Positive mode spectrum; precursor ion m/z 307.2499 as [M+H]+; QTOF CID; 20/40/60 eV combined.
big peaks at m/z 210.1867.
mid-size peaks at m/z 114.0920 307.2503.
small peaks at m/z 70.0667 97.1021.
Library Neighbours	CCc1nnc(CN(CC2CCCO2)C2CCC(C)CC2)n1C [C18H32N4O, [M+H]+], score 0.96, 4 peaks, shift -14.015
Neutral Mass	306.2420
Formula	C17H30N4O
Fragments	210.1867 C13H24NO+, 114.0920 C6H12NO+, 70.0667 C4H8N+
Smiles	Cc1nnc(CN(CC2CCCO2)C2CCC(C)CC2)n1C
Name	N-[(4,5-dimethyl-4H-1,2,4-triazol-3-yl)methyl]-4-methyl-N-[(oxolan-2-yl)methyl]cyclohexan-1-amine
